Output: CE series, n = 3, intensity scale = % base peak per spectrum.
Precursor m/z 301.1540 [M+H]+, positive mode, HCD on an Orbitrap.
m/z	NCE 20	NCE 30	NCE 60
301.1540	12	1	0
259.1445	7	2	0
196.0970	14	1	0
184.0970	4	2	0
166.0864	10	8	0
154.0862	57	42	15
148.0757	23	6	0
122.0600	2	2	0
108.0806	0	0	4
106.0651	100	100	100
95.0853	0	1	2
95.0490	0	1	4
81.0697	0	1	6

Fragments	166.0864 C9H12NO2+, 154.0862 C8H12NO2+, 148.0757 C9H10NO+, 106.0651 C7H8N+
Formula	C17H20N2O3
Smiles	CC(=O)N(CN1C(=O)C2CCCCC2C1=O)c1ccccc1
